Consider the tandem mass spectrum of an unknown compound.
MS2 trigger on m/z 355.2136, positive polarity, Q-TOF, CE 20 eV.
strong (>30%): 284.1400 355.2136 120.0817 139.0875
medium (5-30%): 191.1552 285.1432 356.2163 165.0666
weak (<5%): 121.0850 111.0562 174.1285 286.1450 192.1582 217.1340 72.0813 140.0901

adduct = [M+H]+
neutral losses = C4H9N (pyrrolidine) to 284.1400
formula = C20H26N4O2
smiles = CCOc1ncccc1NC(=O)NCC(c1ccccc1)N1CCCC1
